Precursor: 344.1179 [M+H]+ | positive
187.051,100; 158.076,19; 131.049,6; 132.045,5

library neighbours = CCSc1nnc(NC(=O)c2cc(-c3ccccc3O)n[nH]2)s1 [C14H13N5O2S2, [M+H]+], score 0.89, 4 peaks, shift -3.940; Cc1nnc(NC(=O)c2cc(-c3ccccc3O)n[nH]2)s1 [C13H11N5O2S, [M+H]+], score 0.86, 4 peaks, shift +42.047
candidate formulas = C16H17N5O2S (+1.0 ppm), C15H22Cl2F3N (+7.2 ppm), C16H14FN5O3 (+7.4 ppm); 70 CHNOPSFCl formulas within 10 ppm
formula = C16H17N5O2S
groups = amide; phenol; benzene ring; pyrazole
smiles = CC(C)Cc1nnc(NC(=O)c2cc(-c3ccccc3O)n[nH]2)s1
instrument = Bruker timsTOF Pro 2
collision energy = 40 eV
ccs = 185.1
